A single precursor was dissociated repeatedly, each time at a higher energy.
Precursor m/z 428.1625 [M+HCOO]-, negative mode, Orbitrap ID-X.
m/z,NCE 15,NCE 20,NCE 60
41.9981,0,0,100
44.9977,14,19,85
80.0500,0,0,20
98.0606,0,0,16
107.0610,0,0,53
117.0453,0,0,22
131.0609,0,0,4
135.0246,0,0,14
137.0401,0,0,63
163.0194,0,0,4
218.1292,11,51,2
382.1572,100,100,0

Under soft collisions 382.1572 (C21H21FN3O3-) leads; under hard collisions 41.9981 (CNO-) leads.
Fragment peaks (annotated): 382.1572 C21H21FN3O3-, 218.1292 C12H16N3O-, 117.0453 C7H5N2-, 107.0610 C6H7N2-, 98.0606 C5H8NO-, 80.0500 C5H6N-, 41.9981 CNO-
Chemical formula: C21H22FN3O3
2D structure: NC(=O)C1CCN(c2ccccc2NC(=O)C2Cc3cc(F)ccc3O2)CC1
